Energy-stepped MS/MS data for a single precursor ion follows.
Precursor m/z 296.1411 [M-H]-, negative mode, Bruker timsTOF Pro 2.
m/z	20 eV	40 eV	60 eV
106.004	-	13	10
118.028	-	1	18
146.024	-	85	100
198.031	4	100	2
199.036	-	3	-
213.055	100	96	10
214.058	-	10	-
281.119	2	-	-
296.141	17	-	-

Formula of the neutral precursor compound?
C17H19N3O2
Can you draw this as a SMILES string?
COc1ccc(-c2nc(C#N)c(NC3CCCCC3)o2)cc1
